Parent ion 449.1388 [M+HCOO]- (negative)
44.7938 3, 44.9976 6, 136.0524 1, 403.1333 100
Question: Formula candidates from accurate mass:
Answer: C20H24N2O5S (0.0 ppm), C12H28N4O7S2 (+1.6 ppm), C13H21F5N6OS (-2.9 ppm), C26H19F3O (+4.4 ppm); 82 CHNOPSFCl formulas within 5 ppm
Question: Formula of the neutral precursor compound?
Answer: C20H24N2O5S
Question: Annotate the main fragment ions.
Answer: 403.1333 C20H23N2O5S-
Question: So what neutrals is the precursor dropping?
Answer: CH2O2 (formic acid from the adduct) to 403.1333
Question: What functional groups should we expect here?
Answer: amide; methoxy; aniline nitrogen; sulfonamide; benzene ring
Question: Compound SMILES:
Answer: COc1ccc(CC(=O)Nc2cc(N3CCCS3(=O)=O)ccc2C)cc1OC
Question: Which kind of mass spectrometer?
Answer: Orbitrap ID-X
Question: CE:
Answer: NCE 20%
